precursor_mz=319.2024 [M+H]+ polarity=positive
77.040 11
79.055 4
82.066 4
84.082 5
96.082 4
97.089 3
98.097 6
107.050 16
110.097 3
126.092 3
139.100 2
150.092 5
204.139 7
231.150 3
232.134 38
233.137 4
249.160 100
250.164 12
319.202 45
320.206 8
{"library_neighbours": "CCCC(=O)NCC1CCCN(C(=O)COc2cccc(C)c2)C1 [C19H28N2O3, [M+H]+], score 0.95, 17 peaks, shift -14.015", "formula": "C18H26N2O3", "fragments": "249.160 C14H21N2O2+; 232.134 C14H18NO2+; 204.139 C13H18NO+; 107.050 C7H7O+; 77.040 C6H5+", "diagnostic_ions": "84.082 = tetrahydropyridinium (piperidine type); 77.040 = phenyl", "groups": "amide, benzene ring, piperidine", "smiles": "CCCC(=O)NCC1CCCN(C(=O)COc2ccccc2)C1", "instrument": "Bruker timsTOF Pro 2", "collision_energy": "20/40/60 eV combined", "ccs": "176.4"}
